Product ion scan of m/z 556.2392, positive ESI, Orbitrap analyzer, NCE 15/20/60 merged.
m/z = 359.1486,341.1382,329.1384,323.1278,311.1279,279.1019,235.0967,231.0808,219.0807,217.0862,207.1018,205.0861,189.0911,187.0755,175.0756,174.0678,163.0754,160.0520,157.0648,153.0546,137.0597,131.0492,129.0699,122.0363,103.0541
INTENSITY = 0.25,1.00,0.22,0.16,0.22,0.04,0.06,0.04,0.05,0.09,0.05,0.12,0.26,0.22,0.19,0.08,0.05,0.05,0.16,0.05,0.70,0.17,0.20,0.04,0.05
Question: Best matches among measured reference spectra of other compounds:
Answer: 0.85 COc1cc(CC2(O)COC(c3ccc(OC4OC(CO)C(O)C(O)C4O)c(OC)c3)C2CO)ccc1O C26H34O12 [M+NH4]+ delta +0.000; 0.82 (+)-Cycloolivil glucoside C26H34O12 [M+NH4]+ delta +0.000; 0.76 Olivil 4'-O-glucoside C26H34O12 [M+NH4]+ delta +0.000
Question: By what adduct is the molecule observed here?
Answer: [M+NH4]+
Question: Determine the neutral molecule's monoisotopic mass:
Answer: 538.2050
Question: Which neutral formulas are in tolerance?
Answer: C26H34O12 (+0.6 ppm), C27H38O7S2 (-1.0 ppm), C23H29ClF6N6 (+1.4 ppm), C23H35ClN8OS2 (-1.9 ppm); 229 CHNOPSFCl formulas within 5 ppm
Question: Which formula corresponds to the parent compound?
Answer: C26H34O12
Question: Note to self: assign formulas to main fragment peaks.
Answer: 359.1486 C20H23O6+; 341.1382 C20H21O5+; 329.1384 C19H21O5+; 311.1279 C19H19O4+; 189.0911 C12H13O2+; 187.0755 C12H11O2+; 137.0597 C8H9O2+; 129.0699 C10H9+
Question: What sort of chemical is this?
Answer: Lignans, neolignans and related compounds / Lignan glycosides
Question: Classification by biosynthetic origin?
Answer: Shikimates and Phenylpropanoids; Lignans; Furanoid lignans
Question: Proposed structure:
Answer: COc1cc(C(O)C2COC(c3ccc(OC4OC(CO)C(O)C(O)C4O)c(OC)c3)C2CO)ccc1O
Question: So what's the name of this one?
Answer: challenge-125
Question: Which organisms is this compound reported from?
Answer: Saussurea laniceps
